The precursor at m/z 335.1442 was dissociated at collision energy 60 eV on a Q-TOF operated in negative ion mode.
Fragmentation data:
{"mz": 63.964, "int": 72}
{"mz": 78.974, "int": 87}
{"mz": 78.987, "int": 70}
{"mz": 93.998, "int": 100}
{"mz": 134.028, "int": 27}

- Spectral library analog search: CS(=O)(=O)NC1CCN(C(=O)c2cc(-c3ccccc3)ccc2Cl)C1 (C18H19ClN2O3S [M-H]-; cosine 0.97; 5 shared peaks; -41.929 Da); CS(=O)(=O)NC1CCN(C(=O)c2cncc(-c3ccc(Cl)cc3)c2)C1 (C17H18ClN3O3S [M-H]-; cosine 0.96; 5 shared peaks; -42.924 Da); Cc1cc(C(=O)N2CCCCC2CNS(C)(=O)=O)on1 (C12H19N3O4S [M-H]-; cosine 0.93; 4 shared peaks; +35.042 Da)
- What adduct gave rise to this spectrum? [M-H]-
- Formula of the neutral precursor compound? C17H24N2O3S
- Precursor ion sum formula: C17H23N2O3S-
- Annotate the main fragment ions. 93.998 CH4NO2S-; 78.974 HNO2S-; 63.964 O2S-
- Which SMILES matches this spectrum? CS(=O)(=O)NC1CCN(C(=O)C2(CCc3ccccc3)CC2)C1
